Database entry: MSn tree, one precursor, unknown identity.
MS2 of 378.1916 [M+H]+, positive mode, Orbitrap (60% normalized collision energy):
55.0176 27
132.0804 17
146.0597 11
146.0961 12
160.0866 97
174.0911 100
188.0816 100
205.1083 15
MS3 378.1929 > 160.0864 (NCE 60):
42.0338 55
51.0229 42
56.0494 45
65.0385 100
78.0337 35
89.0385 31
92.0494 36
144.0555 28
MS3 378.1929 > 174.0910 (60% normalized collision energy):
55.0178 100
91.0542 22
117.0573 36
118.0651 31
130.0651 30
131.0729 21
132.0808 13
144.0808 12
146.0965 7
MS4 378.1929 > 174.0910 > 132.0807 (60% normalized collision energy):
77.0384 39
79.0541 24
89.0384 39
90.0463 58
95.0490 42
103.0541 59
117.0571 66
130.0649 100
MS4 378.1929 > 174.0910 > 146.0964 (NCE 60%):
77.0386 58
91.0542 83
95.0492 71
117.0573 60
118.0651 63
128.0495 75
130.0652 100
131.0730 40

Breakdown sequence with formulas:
C21H24N5O2+ -(C12H14N2O2)-> C9H10N3+
C21H24N5O2+ -(C10H12N4O)-> C11H12NO+ -(C2H2O)-> C9H10N+
C21H24N5O2+ -(C10H12N4O)-> C11H12NO+ -(CO)-> C10H12N+
1. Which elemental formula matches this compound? C21H23N5O2
2. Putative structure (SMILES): c1cc2c(cc1C(C)NC(=O)c1cc3c(C)nn(C)c3nc1C)CCC(=O)N2
